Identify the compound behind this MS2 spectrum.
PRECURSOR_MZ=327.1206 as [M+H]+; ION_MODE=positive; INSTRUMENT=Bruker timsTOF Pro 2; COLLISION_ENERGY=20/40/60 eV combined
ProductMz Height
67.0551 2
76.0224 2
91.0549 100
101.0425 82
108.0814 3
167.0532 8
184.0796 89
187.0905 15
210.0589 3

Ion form [M+H]+; neutral M computed as 327.1206 - 1.0073 = 326.1133.
Accurate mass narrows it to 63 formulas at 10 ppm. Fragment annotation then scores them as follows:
C12H23FN2O3S2 -0.3 ppm, 100%
C13H16F2N6S +2.5 ppm, 100%
C12H21ClF2N4S -3.2 ppm, 100%
C15H22N2O2S2 +3.2 ppm, 100%
Fragment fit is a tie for C15H22N2O2S2 and C13H16F2N6S. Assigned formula C15H22N2O2S2 (+3.2 ppm, RDBE 6).
Candidate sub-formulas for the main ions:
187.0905 C8H15N2OS+, loss of C7H8OS
184.0796 C9H14NOS+, loss of C6H9NOS
167.0532 C9H11OS+, loss of C6H12N2OS
101.0425 C5H9S+, loss of C10H14N2O2S
91.0549 C7H7+, loss of C8H16N2O2S2; benzyl/tropylium
Fragment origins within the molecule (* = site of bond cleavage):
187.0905 *CCNC(=O)NC1CCCSC1
184.0796 *NCCS(=O)Cc1ccccc1
167.0532 *CCS(=O)Cc1ccccc1
101.0425 *C1CCCSC1
This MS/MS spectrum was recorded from C1(NC(=O)NCCS(=O)Cc2ccccc2)CCCSC1, which has the formula C15H22N2O2S2.
